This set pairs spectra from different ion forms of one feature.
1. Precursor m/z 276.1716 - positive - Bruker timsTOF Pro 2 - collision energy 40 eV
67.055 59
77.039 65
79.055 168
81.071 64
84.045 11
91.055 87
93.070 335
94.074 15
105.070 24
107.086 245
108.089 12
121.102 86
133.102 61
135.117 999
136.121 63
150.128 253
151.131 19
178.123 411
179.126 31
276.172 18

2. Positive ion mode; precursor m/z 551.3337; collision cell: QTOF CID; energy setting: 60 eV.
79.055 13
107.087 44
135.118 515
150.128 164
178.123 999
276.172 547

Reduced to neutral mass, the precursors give 275.1643 from 276.1716 as [M+H]+, 275.1632 from 551.3337 as [2M+H]+.
Write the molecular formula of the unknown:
C15H21N3O2
Annotate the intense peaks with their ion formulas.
from the [M+H]+ precursor, 178.123 C11H16NO+, 150.128 C10H16N+, 135.117 C10H15+, 107.086 C8H11+, 93.070 C7H9+
Any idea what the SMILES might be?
Cc1nocc1NC(=O)N1CC2CC3CC(C2)CC1C3
